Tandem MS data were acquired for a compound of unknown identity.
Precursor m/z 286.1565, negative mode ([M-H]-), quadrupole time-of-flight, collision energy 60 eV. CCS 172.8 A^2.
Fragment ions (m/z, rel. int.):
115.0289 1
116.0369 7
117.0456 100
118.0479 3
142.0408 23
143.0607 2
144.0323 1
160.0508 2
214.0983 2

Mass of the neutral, [M-H]- basis: 286.1565 + 1.0073 = 287.1638 Da
Mass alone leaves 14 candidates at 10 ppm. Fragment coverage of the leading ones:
C16H21N3O2 +1.4 ppm, 98%
C14H26NO3P -4.4 ppm, 96%
C9H18FN9O +6.8 ppm, 82%
C14H20F3N3 +9.9 ppm, 81%
m/z 160.0508 -> C8H6N3O- (from C16H21N3O2); no match within C14H26NO3P.
C16H21N3O2 explains the most fragment signal, so it is taken as the formula (+1.4 ppm, 8 rings plus double bonds).
Assigned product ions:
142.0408 C8H4N3-, loss of C8H16O2
117.0456 C7H5N2-, loss of C9H15NO2
116.0369 C7H4N2-, loss of C9H16NO2
Identification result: N-(2,2,5,5-tetramethyloxolan-3-yl)-1H-pyrrolo[3,2-b]pyridine-3-carboxamide (C16H21N3O2) with SMILES CC1(C)CC(NC(=O)c2c[nH]c3cccnc23)C(C)(C)O1.
